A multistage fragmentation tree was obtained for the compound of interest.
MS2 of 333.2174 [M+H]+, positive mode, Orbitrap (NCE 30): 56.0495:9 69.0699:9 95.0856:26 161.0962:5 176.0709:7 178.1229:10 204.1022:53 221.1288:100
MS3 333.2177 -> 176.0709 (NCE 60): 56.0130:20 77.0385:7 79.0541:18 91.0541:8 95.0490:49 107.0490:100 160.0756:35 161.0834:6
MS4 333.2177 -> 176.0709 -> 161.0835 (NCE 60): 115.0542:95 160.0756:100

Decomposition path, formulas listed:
C19H29N2O3+ -(C9H19NO)-> C10H10NO2+
1. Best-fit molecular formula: C19H28N2O3
2. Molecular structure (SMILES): CC1(C)CC(NC(=O)N2CCC(c3ccc(O)cc3)CC2)CCO1
